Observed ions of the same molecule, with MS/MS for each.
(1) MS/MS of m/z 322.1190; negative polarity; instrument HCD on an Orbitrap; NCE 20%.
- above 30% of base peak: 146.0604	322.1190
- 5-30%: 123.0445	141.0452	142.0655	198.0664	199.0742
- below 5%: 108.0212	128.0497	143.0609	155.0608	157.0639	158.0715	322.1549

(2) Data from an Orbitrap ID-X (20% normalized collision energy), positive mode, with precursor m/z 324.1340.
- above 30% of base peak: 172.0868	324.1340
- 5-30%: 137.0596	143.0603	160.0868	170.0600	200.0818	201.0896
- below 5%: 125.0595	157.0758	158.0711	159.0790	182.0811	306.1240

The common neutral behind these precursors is 323.1263 from 322.1190 as [M-H]-, 323.1267 from 324.1340 as [M+H]+.
Formula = C18H17N3O3
Fragments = from the [M-H]- precursor, 199.0742 C11H9N3O-, 198.0664 C11H8N3O-, 158.0715 C9H8N3-, 141.0452 C9H5N2-, 123.0445 C7H7O2-
Smiles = COc1ccccc1OCC(=O)NN=Cc1c[nH]c2ccccc12
